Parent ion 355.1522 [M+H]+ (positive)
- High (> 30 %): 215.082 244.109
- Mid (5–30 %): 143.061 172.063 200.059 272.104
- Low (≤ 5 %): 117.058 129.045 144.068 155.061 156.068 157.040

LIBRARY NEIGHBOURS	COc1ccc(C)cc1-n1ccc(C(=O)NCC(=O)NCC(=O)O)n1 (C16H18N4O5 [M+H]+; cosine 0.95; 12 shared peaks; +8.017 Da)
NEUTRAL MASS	354.1440
CANDIDATE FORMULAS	C10H23F4N4O3P (+1.5 ppm), C17H18N6O3 (+2.5 ppm), C16H28ClFO3S (+4.9 ppm), C16H25F3O3S (-7.7 ppm), C15H17F3N6O (+9.4 ppm); 71 CHNOPSFCl formulas within 10 ppm
FORMULA	C17H18N6O3
FRAGMENTS	272.104 C14H14N3O3+, 244.109 C13H14N3O2+, 215.082 C12H11N2O2+, 156.068 C10H8N2+, 144.068 C9H8N2+, 143.061 C9H7N2+
SMILES	COc1ccc(C)cc1-n1ccc(C(=O)NCC(=O)Nc2cn[nH]c2)n1
NAME	2-{[1-(2-methoxy-5-methylphenyl)-1H-pyrazol-3-yl]formamido}-N-(1H-pyrazol-4-yl)acetamide
INSTRUMENT	Bruker timsTOF Pro 2
COLLISION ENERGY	stepped 20/40/60 eV
CCS	194.4
